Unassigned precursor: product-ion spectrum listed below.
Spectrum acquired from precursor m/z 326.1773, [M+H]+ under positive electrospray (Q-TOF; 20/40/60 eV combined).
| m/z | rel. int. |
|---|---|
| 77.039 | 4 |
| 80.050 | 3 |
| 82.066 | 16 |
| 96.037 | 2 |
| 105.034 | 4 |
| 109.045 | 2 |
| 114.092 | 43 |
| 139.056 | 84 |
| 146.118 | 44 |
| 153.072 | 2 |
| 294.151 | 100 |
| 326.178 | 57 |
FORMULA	C17H24FNO4
SMILES	COCC1CC(OC)CN1C(=O)CCc1ccc(OC)c(F)c1
